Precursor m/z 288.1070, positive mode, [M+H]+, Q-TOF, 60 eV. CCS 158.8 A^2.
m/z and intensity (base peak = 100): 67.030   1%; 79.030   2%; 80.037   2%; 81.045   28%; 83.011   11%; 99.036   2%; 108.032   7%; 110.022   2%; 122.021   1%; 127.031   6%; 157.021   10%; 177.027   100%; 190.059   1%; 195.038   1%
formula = C11H12F3N5O
groups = amide; pyrazole; trifluoromethyl
smiles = CN(Cc1cc[nH]n1)C(=O)c1ccn(CC(F)(F)F)n1
name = N-methyl-N-[(1H-pyrazol-3-yl)methyl]-1-(2,2,2-trifluoroethyl)-1H-pyrazole-3-carboxamide
